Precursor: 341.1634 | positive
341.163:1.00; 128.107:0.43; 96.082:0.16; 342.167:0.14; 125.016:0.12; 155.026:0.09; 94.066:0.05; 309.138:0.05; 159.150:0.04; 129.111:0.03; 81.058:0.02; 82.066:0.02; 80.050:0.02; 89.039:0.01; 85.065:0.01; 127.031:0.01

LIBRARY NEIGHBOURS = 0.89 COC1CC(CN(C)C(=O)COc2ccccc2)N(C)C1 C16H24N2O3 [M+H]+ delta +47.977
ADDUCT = [M+H]+
CANDIDATE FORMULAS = C17H25ClN2O3 (+2.2 ppm), C15H29FO3S2 (+5.6 ppm), C10H21F5N4O3 (+8.1 ppm); 49 CHNOPSFCl formulas within 10 ppm
FORMULA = C17H25ClN2O3
GROUPS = amide, methoxy, tertiary amine, benzene ring, pyrrolidine, aryl chloride
SMILES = COc1ccc(Cl)cc1CC(=O)N(C)CC1CC(OC)CN1C
INSTRUMENT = Bruker timsTOF Pro 2
COLLISION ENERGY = 20/40/60 eV combined
CCS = 176.6
